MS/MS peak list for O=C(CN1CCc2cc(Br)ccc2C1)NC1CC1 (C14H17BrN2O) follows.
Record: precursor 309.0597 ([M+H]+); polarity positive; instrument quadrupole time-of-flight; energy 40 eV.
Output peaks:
Intense (>30%) | 224.008
Moderate (5-30%) | 116.063 118.078 144.082 145.089
Faint (<5%) | 130.066
